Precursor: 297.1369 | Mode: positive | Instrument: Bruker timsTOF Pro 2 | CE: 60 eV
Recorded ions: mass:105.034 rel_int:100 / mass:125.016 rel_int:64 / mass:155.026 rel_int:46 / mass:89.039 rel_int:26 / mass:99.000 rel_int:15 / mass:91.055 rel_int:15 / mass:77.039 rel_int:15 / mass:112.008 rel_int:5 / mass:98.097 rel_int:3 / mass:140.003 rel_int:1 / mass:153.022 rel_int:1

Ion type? [M+H]+. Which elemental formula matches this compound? C15H21ClN2O2. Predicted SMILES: COc1cccc(CN2CCCCC2(C)C(N)=O)c1Cl.
